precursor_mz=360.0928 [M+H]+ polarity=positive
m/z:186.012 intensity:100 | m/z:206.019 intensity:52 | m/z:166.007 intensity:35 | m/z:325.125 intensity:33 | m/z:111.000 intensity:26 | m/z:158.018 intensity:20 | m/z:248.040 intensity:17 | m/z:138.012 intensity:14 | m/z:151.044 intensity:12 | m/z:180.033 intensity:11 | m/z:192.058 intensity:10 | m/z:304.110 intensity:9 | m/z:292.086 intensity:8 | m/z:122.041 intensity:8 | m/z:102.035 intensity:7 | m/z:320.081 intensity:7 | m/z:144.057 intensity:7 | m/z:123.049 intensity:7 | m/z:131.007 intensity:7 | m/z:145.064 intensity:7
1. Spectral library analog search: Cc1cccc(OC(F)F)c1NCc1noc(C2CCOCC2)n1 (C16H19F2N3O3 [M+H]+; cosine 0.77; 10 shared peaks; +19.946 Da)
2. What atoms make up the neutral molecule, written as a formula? C15H16ClF2N3O3
3. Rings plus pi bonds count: 8
4. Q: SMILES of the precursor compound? FC(F)Oc1cc(Cl)ccc1NCc1noc(C2CCOCC2)n1
5. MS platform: Bruker timsTOF Pro 2
6. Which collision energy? stepped 20/40/60 eV
7. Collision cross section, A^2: 183.6
